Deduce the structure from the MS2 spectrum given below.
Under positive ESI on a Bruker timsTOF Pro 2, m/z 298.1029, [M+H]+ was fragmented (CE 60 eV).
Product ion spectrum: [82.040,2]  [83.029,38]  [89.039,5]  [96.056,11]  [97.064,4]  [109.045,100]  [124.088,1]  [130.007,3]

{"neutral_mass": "297.0947", "precursor_ion": "C13H17FN3O2S+", "diagnostic_ions": "109.045 = fluorobenzyl", "formula": "C13H16FN3O2S", "rdbe": "7", "smiles": "CCCc1cc(NS(=O)(=O)Cc2cccc(F)c2)n[nH]1"}
